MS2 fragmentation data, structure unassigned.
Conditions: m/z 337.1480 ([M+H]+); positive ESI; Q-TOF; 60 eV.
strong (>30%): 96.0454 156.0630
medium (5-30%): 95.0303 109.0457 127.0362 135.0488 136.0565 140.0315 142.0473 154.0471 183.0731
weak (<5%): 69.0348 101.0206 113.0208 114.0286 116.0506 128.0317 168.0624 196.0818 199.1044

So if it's [M+H]+, the molecule itself is 337.1480 - 1.0073 = 336.1407 Da.
Formula: C16H18F2N4O2, +2.8 ppm, RDBE 9 (one of 53 candidates at 10 ppm).
Product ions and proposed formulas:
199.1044 C10H13F2N2+, loss of C6H6N2O2
183.0731 C9H9F2N2+, loss of C7H10N2O2
156.0630 C8H8F2N+, loss of C8H11N3O2
154.0471 C8H6F2N+, loss of C8H13N3O2
142.0473 C7H6F2N+, loss of C9H13N3O2
140.0315 C7H4F2N+, loss of C9H15N3O2
128.0317 C6H4F2N+, loss of C10H15N3O2
127.0362 C7H5F2+, loss of C9H14N4O2
113.0208 C6H3F2+, loss of C10H16N4O2
Give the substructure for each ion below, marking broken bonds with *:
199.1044 *N1CCN(c2cc(F)ccc2F)CC1
128.0317 *N(*)c1cc(F)ccc1F
113.0208 *c1cc(F)ccc1F
Formula C16H18F2N4O2 - structure C1CN(c2cc(F)ccc2F)CCN1C(=O)NCc1ncoc1C.
Positional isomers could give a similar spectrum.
